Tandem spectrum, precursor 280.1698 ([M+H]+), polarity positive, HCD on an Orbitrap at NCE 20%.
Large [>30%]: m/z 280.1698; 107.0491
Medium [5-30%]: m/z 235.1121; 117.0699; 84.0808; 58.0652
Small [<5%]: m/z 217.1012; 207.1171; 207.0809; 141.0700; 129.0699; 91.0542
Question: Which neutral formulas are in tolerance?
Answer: C19H21NO (+0.7 ppm), C9H19F2N7O (+2.2 ppm), C11H25N3O3S (+3.1 ppm); 5 CHNOPSFCl formulas within 5 ppm
Question: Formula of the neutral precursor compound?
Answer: C19H21NO
Question: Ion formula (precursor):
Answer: C19H22NO+
Question: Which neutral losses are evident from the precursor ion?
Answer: C2H7N (dimethylamine or ethylamine) to 235.1121
Question: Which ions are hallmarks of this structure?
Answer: 91.0542 = benzyl/tropylium; 58.0652 = dimethyliminium
Question: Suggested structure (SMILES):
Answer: c12ccccc1C(=CCCN(C)C)c1ccccc1CO2
Question: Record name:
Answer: doxepin
